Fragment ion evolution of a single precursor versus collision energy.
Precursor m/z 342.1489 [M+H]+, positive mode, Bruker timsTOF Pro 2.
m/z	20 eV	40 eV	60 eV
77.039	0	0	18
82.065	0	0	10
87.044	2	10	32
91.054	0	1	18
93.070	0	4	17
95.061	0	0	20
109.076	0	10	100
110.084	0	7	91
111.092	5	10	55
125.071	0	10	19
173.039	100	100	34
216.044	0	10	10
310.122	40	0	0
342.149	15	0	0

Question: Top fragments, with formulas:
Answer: 310.122 C14H20N3O3S+, 111.092 C6H11N2+, 110.084 C6H10N2+, 109.076 C6H9N2+, 95.061 C5H7N2+, 93.070 C7H9+, 91.054 C7H7+, 87.044 C4H7O2+
Question: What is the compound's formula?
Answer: C15H23N3O4S
Question: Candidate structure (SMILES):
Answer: COC(=O)C1C2CCC(C2)C1NS(=O)(=O)c1c(C)nn(C)c1C
